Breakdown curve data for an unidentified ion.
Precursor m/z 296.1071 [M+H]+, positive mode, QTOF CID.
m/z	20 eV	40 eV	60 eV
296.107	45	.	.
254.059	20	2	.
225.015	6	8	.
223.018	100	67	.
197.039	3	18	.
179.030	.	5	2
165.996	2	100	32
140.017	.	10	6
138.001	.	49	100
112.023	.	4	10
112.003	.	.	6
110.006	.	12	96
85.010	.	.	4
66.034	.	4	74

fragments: 254.059 C10H12N3O3S+; 223.018 C9H7N2O3S+; 197.039 C8H9N2O2S+; 165.996 C7H4NO2S+; 66.034 C4H4N+
formula: C13H17N3O3S
smiles: CC(C)N(C)C(=O)c1cc2c(=O)n(C)c(=O)n(C)c2s1
